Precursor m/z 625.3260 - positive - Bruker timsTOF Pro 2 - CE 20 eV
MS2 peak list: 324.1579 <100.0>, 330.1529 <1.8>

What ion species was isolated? [2M+Na]+. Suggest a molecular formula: C18H23NO3. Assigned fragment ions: 324.1579 C18H23NNaO3+.
